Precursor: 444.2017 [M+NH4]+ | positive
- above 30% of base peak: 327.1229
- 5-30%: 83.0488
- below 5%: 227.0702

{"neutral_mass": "426.1679", "candidate_formulas": "C24H26O7 (0.0 ppm), C10H23F5N10OS (-4.3 ppm), C13H28ClN8O4P (+4.5 ppm), C18H22N10OS (-4.7 ppm); 89 CHNOPSFCl formulas within 5 ppm", "formula": "C24H26O7", "precursor_ion": "C24H30NO7+", "fragments": "327.1229 C19H19O5+, 83.0488 C5H7O+", "class": "Coumarins and derivatives / Pyranocoumarins", "smiles": "CC(C)=CC(=O)OC1c2c(ccc3ccc(=O)oc23)OC(C)(C)C1OC(=O)C=C(C)C", "name": "[8,8-dimethyl-9-(3-methylbut-2-enoyloxy)-2-oxo-9,10-dihydropyrano[2,3-f]chromen-10-yl] 3-methylbut-2-enoate", "reported_from": "Glehnia littoralis", "instrument": "Orbitrap ID-X", "collision_energy": "15% (normalized)"}
